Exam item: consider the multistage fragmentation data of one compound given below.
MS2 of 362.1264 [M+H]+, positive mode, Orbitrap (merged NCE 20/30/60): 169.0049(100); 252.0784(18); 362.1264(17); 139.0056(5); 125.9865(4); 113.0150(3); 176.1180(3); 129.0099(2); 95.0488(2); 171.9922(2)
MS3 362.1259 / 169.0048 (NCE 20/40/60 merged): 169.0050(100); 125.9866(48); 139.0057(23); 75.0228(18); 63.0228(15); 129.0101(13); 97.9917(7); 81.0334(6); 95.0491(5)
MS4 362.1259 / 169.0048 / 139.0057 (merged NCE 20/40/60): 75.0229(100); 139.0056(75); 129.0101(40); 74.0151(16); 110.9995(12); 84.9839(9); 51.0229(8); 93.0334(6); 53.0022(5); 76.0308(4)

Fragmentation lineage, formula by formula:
C18H21ClN3O3+, minus C10H15N3O gives C8H6ClO2+
Deduce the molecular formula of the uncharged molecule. C18H20ClN3O3. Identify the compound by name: 3-{[1-(5-chloro-2-methoxybenzoyl)pyrrolidin-3-yl]methoxy}-6-methylpyridazine. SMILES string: COc1ccc(Cl)cc1C(=O)N1CCC(COc2ccc(C)nn2)C1.
